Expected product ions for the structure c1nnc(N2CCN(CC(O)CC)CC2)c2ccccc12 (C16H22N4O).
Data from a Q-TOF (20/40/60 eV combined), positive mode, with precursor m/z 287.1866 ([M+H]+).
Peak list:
> 287.187 82
> 198.104 44
> 172.088 100
> 170.073 4
> 146.073 3
> 145.077 3
> 142.123 5
> 131.061 4
> 129.047 9
> 128.050 2
> 116.051 3
> 102.035 4
